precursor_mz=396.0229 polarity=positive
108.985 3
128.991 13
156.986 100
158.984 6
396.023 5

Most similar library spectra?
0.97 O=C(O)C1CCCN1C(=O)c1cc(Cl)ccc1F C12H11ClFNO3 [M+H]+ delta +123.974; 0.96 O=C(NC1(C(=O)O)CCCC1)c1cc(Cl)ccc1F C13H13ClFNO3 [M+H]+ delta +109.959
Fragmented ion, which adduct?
[M+H]+
Identify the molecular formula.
C16H11ClFN3O4S
Which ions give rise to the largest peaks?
156.986 C8HN2S+, 128.991 C6H3ClF+
Inferred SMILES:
Nc1cc(OC(=O)c2ccc(F)cc2Cl)nn1S(=O)(=O)c1ccccc1
Which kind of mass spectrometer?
Bruker timsTOF Pro 2
Which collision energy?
20/40/60 eV combined
Collision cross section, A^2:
182.6
